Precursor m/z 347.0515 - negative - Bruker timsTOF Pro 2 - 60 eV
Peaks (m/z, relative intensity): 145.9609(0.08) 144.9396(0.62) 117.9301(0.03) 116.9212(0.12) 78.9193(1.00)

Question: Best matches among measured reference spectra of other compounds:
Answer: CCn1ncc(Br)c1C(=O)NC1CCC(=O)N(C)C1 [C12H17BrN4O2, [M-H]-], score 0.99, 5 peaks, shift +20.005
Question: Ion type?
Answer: [M-H]-
Question: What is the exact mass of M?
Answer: 348.0586
Question: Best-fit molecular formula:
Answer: C15H17BrN4O
Question: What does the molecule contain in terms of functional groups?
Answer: amide, pyridine, pyrazole, aryl bromide
Question: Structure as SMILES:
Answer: CCn1ncc(Br)c1C(=O)NC(c1cccnc1)C1CC1
